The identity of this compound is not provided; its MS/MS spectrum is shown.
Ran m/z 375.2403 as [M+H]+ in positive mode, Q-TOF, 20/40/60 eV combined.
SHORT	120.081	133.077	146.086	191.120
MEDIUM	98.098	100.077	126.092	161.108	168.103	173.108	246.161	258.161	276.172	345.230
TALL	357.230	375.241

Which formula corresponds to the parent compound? C20H30N4O3
Give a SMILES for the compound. CC(CC(=O)N1CCc2c(ncn2C)C12CCOCC2)N1CCCCC1=O
